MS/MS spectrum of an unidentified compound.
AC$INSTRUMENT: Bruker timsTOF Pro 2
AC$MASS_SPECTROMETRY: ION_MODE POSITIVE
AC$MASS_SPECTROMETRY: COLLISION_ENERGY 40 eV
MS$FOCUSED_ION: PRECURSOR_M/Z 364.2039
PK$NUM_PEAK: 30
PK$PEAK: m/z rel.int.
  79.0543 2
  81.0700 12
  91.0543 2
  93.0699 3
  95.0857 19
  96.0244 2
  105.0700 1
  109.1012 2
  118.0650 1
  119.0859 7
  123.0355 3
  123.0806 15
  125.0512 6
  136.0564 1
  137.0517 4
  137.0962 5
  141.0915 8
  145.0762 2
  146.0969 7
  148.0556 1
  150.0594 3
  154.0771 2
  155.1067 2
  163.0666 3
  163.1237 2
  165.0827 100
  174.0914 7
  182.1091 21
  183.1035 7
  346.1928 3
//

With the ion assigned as [M+H]+, the free molecule has mass 364.2039 - 1.0073 = 363.1966.
Of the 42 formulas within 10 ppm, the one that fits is C19H26FN3O3 (+2.2 ppm, RDBE 8).
Candidate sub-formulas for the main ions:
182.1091 C9H13FN3+, loss of C10H14O3
165.0827 C9H10FN2+, loss of C10H17NO3
141.0915 C8H13O2+, loss of C11H14FN3O
123.0806 C8H11O+, loss of C11H16FN3O2
119.0859 C9H11+, loss of C10H16FN3O3
95.0857 C7H11+, loss of C12H16FN3O3
81.0700 C6H9+, loss of C13H18FN3O3
Substructure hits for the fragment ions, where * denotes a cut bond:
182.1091 *NC1CCN(c2ncccc2F)C1
165.0827 *C1CCN(c2ncccc2F)C1
141.0915 *C1(CC(=O)O)CCCCC1
81.0700 *C1(*)CCCCC1
Everything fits O=C(O)CC1(CC(=O)NC2CCN(c3ncccc3F)C2)CCCCC1, a C19H26FN3O3 molecule.
